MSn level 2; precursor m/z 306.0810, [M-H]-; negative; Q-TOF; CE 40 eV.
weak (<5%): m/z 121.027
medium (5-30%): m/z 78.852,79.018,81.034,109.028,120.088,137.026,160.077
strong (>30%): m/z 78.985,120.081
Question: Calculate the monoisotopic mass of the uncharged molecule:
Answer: 307.0878
Question: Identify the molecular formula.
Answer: C15H17NO4S
Question: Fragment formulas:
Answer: 120.081 C8H10N-, 81.034 C5H5O-, 78.985 CH3O2S-
Question: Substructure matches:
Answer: amide, sulfone, benzene ring, furan
Question: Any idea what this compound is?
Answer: N-(3,5-dimethylphenyl)-2-[(2-methylfuran-3-yl)sulfonyl]acetamide
Question: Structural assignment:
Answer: Cc1cc(C)cc(NC(=O)CS(=O)(=O)c2ccoc2C)c1
